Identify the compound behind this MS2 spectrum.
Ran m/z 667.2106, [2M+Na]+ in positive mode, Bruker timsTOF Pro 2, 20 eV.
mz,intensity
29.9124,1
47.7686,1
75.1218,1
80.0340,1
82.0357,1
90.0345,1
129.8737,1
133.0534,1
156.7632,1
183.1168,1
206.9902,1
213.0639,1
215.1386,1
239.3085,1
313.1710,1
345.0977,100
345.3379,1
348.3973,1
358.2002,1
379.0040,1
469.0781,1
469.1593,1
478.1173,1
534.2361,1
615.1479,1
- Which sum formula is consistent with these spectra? C14H18N4O3S
- Functional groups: amide, sulfone, pyrazole
- Tentative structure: C1C(C)S(=O)(=O)CCN1C(=O)c1c[nH]cc1-c1cnn(C)c1
